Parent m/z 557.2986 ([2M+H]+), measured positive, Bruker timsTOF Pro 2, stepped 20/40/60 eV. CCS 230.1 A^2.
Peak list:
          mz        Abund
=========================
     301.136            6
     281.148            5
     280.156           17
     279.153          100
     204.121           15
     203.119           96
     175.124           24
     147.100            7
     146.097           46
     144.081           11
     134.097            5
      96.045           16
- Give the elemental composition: C15H22N2OS
- Common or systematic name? 1-methyl-3-({3-[(propan-2-ylsulfanyl)methyl]phenyl}amino)pyrrolidin-2-one
- Structure, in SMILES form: CC(C)SCc1cccc(NC2CCN(C)C2=O)c1
